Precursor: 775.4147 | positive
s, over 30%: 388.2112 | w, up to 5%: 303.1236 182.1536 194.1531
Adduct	[2M+H]+
Formula	C22H29NO5
Groups	lactone, amide, phenol, methoxy, benzene ring, piperidine
Smiles	C(=O)(CCC(C)=CCc1c(O)c2c(c(C)c1OC)COC2=O)N1CCCCC1
Name	7-hydroxy-5-methoxy-4-methyl-6-[3-methyl-6-oxo-6-(piperidin-1-yl)hex-2-en-1-yl]-1,3-dihydro-2-benzofuran-1-one
Instrument	Bruker timsTOF Pro 2
Collision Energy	40 eV
Ccs	264.6
